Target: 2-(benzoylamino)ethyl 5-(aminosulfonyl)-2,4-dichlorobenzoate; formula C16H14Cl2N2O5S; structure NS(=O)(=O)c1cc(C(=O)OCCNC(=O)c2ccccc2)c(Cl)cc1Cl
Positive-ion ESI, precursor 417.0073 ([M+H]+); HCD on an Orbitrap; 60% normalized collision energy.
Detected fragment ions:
77.0384 3 C6H5+
95.0489 13
105.0332 100 C7H5O+
148.0754 44 C9H10NO+
251.9280 3 C7H4Cl2NO3S+
